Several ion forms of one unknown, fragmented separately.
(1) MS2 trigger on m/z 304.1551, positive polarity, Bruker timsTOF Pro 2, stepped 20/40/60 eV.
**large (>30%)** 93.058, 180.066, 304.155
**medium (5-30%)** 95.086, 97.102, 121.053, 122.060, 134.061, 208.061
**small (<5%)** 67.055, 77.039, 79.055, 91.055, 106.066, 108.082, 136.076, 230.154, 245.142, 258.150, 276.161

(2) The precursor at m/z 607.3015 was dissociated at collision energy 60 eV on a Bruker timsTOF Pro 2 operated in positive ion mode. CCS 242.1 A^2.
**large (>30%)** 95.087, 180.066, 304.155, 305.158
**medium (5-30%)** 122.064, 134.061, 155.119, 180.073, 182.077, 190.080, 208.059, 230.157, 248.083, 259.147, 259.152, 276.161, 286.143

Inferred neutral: 303.1478 from 304.1551 as [M+H]+, 303.1471 from 607.3015 as [2M+H]+
{"formula": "C17H21NO4", "fragments": "from the [2M+H]+ precursor, 304.155 C17H22NO4+; 286.143 C17H20NO3+; 180.066 C9H10NO3+; 134.061 C8H8NO+; 95.087 C7H11+", "smiles": "Cc1cc(OCC(=O)O)ccc1NC(=O)C1CCC=CCC1"}
